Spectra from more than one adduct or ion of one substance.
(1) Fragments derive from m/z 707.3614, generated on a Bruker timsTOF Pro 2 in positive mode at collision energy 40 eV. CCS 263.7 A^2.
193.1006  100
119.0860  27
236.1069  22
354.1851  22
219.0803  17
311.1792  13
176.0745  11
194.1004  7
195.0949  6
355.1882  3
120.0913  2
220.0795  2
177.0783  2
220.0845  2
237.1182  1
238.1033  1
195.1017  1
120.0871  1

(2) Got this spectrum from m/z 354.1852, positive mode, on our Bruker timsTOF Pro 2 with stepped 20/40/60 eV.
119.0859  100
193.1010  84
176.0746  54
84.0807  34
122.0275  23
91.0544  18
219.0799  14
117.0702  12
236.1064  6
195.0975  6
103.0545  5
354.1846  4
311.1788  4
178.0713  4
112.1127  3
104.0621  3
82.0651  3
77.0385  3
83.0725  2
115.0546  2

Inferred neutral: 353.1771 from 707.3614 as [2M+H]+, 353.1779 from 354.1852 as [M+H]+
formula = C17H27N3O3S
fragments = from the [M+H]+ precursor, 176.0746 C7H14NO2S+; 122.0275 C3H8NO2S+; 119.0859 C9H11+; 91.0544 C7H7+; 84.0807 C5H10N+
smiles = CCS(=O)(=O)N1CCC(NC(=O)NC(C)c2ccccc2C)CC1
name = 3-[1-(ethanesulfonyl)piperidin-4-yl]-1-[1-(2-methylphenyl)ethyl]urea
